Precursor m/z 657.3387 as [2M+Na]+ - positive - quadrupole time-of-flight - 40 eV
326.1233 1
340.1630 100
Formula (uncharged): C17H23N3O3. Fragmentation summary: 340.1630 C17H23N3NaO3+.
